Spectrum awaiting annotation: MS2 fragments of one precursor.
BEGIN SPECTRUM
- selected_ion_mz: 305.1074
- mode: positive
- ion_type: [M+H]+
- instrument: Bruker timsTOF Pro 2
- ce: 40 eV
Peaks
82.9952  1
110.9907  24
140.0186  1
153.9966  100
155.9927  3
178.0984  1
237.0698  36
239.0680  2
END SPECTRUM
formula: C14H16N4O2S
groups: amide; pyrrolidine; thiophene; pyrazole
smiles: NC(=O)c1ccc(C(=O)N2CCCC2Cn2cccn2)s1
name: 5-{2-[(1H-pyrazol-1-yl)methyl]pyrrolidine-1-carbonyl}thiophene-2-carboxamide
